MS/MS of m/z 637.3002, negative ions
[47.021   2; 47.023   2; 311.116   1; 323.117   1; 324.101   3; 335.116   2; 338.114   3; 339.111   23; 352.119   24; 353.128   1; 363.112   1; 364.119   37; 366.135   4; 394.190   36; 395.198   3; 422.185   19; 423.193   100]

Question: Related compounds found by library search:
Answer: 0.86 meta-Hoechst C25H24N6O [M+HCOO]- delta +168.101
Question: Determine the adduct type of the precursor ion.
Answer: [M+HCOO]-
Question: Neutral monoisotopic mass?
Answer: 592.3023
Question: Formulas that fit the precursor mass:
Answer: C34H47F3OS2 (-0.1 ppm), C32H36N10O2 (-0.5 ppm), C22H48ClF2N8O2PS (+0.8 ppm), C25H49N6O4PS2 (+4.3 ppm), C36H40N4O4 (-5.0 ppm); 198 CHNOPSFCl formulas within 5 ppm
Question: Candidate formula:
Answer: C32H36N10O2
Question: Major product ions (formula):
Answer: 423.193 C25H23N6O-; 366.135 C22H16N5O-; 364.119 C22H14N5O-; 352.119 C21H14N5O-
Question: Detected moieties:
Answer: amide, tertiary amine, aniline nitrogen, benzene ring, piperazine, imidazole
Question: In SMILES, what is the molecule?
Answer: CN1CCN(c2ccc3nc(-c4ccc5nc(-c6cccc(OCCCC(=O)NCCCN=[N+]=[N-])c6)[nH]c5c4)[nH]c3c2)CC1
Question: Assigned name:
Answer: Targapremir-210
Question: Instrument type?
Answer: Orbitrap ID-X
Question: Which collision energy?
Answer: 60% (normalized)
